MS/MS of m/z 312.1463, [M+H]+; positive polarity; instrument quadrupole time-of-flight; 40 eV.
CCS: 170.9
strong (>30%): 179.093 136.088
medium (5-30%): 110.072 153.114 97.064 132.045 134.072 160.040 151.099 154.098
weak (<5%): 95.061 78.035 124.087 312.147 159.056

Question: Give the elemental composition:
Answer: C16H17N5O2
Question: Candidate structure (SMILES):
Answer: Cc1nnc2n1CC(NC(=O)Cc1noc3ccccc13)CC2
